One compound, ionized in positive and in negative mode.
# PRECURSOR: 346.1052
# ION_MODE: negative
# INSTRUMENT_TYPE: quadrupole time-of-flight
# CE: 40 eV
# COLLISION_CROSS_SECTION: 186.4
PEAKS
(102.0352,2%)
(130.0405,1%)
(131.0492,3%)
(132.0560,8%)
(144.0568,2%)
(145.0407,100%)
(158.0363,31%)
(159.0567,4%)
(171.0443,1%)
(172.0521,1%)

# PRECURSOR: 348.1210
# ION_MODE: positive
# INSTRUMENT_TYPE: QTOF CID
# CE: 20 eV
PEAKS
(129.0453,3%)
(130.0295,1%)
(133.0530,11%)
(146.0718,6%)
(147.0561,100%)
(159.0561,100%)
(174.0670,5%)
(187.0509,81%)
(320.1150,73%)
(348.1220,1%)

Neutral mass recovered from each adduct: 347.1125 from 346.1052 as [M-H]-; 347.1137 from 348.1210 as [M+H]+.
{"formula": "C17H13N7O2", "fragments": "from the [M-H]- precursor, 159.0567 C9H7N2O-; 145.0407 C8H5N2O-", "smiles": "O=C(Cn1cnc2ccccc2c1=O)Nc1ccc(-n2cnnn2)cc1"}
